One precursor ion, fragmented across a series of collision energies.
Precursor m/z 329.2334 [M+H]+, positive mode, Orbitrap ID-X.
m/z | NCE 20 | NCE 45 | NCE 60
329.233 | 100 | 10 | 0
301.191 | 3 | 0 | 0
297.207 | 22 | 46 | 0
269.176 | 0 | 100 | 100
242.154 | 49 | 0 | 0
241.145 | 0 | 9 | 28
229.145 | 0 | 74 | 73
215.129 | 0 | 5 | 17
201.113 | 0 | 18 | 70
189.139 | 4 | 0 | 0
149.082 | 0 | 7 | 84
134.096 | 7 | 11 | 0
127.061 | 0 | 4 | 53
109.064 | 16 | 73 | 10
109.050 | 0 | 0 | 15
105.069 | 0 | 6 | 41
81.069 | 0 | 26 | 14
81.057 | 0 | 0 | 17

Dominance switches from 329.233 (C19H29N4O+) to 269.176 (C16H21N4+) across the collision energy range.
1. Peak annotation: 297.207 C18H25N4+; 269.176 C16H21N4+; 241.145 C14H17N4+; 229.145 C13H17N4+; 215.129 C12H15N4+; 201.113 C11H13N4+; 149.082 C7H9N4+; 109.064 C7H9O+
2. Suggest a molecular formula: C19H28N4O
3. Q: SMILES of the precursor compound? CCn1c(Cc2ccccc2C)nnc1N1CCCC(C)(OC)C1
